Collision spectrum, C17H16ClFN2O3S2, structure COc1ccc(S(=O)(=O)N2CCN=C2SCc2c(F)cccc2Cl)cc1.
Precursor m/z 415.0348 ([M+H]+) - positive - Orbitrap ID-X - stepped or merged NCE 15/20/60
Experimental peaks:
95.0487 11
123.0436 11
125.0593 9
135.0549 14
143.0055 100
171.0110 13
260.0181 11
415.0348 97
